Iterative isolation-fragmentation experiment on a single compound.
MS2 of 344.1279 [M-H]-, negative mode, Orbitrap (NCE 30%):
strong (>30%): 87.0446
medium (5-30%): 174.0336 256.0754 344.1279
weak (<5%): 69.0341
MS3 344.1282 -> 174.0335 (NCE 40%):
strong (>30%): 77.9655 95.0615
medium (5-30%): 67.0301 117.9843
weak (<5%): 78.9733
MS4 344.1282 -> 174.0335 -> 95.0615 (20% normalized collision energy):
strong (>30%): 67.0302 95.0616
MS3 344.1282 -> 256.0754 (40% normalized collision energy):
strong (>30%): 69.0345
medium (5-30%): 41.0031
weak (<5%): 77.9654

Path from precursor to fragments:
C14H22N3O5S- -(C9H14O3)-> C5H8N3O2S- -(HNO2S)-> C5H7N2-
C14H22N3O5S- -(C4H8O2)-> C10H14N3O3S-
FORMULA	C14H23N3O5S
SMILES	CCn1cc(S(=O)(=O)N2CCC(O)(C(C)(C)C(=O)O)CC2)cn1
